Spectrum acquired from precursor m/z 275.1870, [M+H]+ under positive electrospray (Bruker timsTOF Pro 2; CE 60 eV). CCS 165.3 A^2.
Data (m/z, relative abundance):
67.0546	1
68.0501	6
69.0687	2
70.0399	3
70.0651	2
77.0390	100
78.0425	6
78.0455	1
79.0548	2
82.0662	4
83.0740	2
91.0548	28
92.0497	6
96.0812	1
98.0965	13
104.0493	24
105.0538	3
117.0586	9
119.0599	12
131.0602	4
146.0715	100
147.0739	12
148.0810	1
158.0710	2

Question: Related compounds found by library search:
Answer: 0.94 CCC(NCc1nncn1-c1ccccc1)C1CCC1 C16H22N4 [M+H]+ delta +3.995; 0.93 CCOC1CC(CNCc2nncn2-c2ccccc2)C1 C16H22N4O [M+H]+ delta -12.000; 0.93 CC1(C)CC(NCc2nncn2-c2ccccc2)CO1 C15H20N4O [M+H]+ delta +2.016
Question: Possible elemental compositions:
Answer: C15H22N4O (+1.3 ppm), C12H23FN4O2 (-2.8 ppm), C14H26O5 (+6.2 ppm); 8 CHNOPSFCl formulas within 10 ppm
Question: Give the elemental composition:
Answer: C15H22N4O
Question: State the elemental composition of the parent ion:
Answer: C15H23N4O+
Question: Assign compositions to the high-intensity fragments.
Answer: 146.0715 C8H8N3+; 98.0965 C6H12N+; 82.0662 C5H8N+; 77.0390 C6H5+; 68.0501 C4H6N+
Question: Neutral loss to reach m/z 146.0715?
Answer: C7H15NO
Question: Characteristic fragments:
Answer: 77.0390 = phenyl
Question: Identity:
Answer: (2-methoxy-2-methylbutyl)[(4-phenyl-4H-1,2,4-triazol-3-yl)methyl]amine
Question: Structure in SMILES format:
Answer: CCC(C)(CNCc1nncn1-c1ccccc1)OC
